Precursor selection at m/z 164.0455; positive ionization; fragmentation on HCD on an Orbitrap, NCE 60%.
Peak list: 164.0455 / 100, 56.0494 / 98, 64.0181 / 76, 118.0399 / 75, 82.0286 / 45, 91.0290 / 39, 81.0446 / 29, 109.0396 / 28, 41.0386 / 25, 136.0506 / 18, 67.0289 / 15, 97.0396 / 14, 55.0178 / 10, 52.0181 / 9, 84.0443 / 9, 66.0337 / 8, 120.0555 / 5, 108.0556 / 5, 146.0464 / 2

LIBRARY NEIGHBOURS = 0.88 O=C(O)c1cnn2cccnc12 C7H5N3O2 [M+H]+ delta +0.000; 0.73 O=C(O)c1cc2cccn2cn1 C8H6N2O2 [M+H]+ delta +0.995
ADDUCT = [M+H]+
FORMULA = C7H5N3O2
FRAGMENTS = 136.0506 C6H6N3O+, 120.0555 C6H6N3+, 118.0399 C6H4N3+
NEUTRAL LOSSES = CO (carbon monoxide) to 136.0506, CO2 (carbon dioxide) to 120.0555, CH2O2 (formic acid (or H2O + CO)) to 118.0399
SMILES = O=C(O)c1cn2cccnc2n1
